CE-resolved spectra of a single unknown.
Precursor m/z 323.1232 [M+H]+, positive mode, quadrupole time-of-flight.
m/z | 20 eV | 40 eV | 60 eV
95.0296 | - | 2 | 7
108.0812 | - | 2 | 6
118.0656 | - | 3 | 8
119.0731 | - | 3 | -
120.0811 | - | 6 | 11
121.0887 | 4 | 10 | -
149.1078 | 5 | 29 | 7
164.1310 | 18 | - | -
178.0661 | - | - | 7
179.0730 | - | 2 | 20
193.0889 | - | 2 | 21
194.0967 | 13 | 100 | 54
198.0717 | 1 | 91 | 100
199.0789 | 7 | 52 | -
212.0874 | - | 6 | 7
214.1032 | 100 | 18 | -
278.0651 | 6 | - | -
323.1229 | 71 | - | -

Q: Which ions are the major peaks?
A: 164.1310 C10H16N2+, 149.1078 C9H13N2+, 121.0887 C8H11N+, 120.0811 C8H10N+
Q: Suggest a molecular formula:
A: C16H19FN2O2S
Q: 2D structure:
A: Cc1ccc(NS(=O)(=O)c2ccccc2F)c(CN(C)C)c1
